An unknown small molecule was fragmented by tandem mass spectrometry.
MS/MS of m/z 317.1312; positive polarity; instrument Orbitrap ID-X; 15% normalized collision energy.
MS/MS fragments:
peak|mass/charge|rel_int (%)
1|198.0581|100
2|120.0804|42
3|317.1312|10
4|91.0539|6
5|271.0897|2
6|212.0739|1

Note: [M+H]+ assumed; M = 317.1312 - 1.0073 = 316.1239 Da.
A 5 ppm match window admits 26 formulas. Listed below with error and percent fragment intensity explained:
C17H20N2O2S -2.0 ppm, 100%
C15H14F2N6 -2.8 ppm, 100%
C10H20N8S2 -4.1 ppm, 99%
Tie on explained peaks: C17H20N2O2S vs C15H14F2N6. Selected C17H20N2O2S at -2.0 ppm, RDBE 9.
Sub-formulas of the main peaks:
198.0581 C9H12NO2S+, loss of C8H9N
120.0804 C8H10N+, loss of C9H11NO2S
91.0539 C7H7+, loss of C10H14N2O2S; benzyl/tropylium
Here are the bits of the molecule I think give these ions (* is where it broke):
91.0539 *Cc1ccccc1
What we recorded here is Tinoridine, with formula C17H20N2O2S and SMILES CCOC(=O)c1c(N)sc2c1CCN(Cc1ccccc1)C2.
